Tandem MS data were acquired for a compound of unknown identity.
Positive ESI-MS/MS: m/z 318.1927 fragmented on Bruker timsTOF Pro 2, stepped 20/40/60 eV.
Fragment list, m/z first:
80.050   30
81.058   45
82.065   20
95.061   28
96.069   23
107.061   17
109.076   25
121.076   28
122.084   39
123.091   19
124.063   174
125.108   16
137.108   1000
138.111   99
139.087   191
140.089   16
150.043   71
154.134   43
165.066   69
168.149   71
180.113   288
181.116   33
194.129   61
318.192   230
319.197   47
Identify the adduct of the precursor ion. [M+H]+
Neutral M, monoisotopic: 317.1852
Write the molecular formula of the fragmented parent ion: C16H24N5O2+
Precursor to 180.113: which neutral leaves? C7H10N2O
Elemental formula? C16H23N5O2
Exam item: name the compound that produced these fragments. 1-(2-methoxy-5-methylpyridin-3-yl)-3-[2-(1,3,5-trimethyl-1H-pyrazol-4-yl)ethyl]urea
Structure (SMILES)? c1c(C)cnc(OC)c1NC(=O)NCCc1c(C)nn(C)c1C
